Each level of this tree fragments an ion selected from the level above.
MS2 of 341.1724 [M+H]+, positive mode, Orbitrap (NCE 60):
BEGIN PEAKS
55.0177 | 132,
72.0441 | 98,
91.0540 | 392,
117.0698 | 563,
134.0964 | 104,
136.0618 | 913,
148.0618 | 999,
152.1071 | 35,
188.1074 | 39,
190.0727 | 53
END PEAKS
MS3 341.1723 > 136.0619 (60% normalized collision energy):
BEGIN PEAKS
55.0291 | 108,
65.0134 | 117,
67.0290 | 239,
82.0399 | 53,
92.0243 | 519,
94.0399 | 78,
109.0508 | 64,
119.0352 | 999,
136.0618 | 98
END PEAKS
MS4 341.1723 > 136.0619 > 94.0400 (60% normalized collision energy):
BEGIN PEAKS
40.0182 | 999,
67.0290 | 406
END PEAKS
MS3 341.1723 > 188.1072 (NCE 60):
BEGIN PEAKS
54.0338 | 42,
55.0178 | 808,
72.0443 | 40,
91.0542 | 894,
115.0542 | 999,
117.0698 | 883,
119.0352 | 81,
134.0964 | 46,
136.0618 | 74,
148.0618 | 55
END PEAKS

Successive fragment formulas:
C17H21N6O2+ -(C12H15NO2)-> C5H6N5+ -(CH2N2)-> C4H4N3+
C17H21N6O2+ -(C5H7N5O)-> C12H14NO+
{"formula": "C17H20N6O2", "class": "Carboxylic acids and derivatives", "smiles": "O=C(CCNc1ncnc2nc[nH]c12)NC(CO)Cc1ccccc1"}
